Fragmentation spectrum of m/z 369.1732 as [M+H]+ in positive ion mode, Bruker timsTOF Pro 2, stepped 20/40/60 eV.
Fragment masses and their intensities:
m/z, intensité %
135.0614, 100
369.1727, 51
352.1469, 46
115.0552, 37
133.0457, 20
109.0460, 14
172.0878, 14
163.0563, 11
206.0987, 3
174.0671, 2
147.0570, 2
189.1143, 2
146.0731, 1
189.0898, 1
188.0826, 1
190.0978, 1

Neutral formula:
C20H21FN4O2
SMILES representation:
c1(C2(C(=O)N3CCN(c4ncccc4C(N)=O)CC3)CC2)cccc(F)c1
Identity:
2-{4-[1-(3-fluorophenyl)cyclopropanecarbonyl]piperazin-1-yl}pyridine-3-carboxamide
